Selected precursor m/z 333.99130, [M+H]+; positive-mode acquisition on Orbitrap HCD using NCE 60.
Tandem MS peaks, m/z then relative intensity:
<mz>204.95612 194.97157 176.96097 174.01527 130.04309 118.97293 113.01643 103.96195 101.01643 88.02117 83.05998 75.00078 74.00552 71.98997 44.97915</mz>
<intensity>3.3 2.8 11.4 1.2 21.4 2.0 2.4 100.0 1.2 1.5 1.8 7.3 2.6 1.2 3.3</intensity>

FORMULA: C9H11N5OS4
SMILES: CCc1nnc(NC(=O)CSc2nc(SC)ns2)s1
